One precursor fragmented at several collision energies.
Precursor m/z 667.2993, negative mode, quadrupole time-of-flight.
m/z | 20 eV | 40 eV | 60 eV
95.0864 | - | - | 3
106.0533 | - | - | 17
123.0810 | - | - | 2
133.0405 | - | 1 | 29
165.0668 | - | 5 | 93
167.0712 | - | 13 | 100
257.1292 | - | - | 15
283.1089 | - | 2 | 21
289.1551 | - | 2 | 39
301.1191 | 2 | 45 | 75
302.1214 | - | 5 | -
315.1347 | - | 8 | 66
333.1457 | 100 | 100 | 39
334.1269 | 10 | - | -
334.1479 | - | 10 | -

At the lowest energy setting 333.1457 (C17H21N2O5-) is the base peak; at the highest, 167.0712 (C9H11O3-) is.
ADDUCT: [2M-H]-
FRAGMENTS: 333.1457 C17H21N2O5-, 315.1347 C17H19N2O4-, 301.1191 C16H17N2O4-, 289.1551 C16H21N2O3-, 283.1089 C16H15N2O3-, 257.1292 C15H17N2O2-, 167.0712 C9H11O3-, 165.0668 C8H9N2O2-
FORMULA: C17H22N2O5
SMILES: COC(=O)Nc1ccc(NC(=O)CC2(C(=O)O)CCCCC2)cc1
NAME: 1-[({4-[(methoxycarbonyl)amino]phenyl}carbamoyl)methyl]cyclohexane-1-carboxylic acid
